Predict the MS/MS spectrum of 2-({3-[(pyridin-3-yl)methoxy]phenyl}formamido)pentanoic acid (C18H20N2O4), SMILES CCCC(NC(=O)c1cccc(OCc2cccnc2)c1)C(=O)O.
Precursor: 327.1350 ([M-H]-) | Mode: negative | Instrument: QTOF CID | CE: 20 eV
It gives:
176.108	8
184.077	3
190.087	25
191.094	17
204.103	32
283.145	28
327.136	100
CCS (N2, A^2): 180.6
